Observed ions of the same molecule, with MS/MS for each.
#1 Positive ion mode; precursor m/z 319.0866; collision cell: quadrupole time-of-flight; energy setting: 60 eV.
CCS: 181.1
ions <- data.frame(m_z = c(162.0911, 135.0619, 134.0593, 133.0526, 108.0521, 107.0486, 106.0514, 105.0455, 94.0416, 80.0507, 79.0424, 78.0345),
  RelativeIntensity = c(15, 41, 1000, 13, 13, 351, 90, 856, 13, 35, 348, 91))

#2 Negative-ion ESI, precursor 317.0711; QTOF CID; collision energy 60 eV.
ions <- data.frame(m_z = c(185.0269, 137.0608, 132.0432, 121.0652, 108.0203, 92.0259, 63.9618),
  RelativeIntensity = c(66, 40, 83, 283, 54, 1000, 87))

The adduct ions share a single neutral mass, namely 318.0793 from 319.0866 as [M+H]+, 318.0784 from 317.0711 as [M-H]-.
1. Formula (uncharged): C14H14N4O3S
2. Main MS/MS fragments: from the [M+H]+ precursor, 107.0486 C7H7O+
3. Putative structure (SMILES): CCOc1cccc(S(=O)(=O)Nc2ccc3[nH]nnc3c2)c1
4. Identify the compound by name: N-(1H-1,2,3-benzotriazol-5-yl)-3-ethoxybenzene-1-sulfonamide
